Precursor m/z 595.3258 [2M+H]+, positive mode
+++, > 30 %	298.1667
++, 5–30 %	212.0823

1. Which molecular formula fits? C16H19N5O
2. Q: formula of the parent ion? C32H39N10O2+
3. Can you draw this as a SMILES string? Cc1ccc(Nc2cccc(C(=O)N3CCNCC3)c2)nn1
4. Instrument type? Bruker timsTOF Pro 2
5. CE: 40 eV
6. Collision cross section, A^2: 241.0
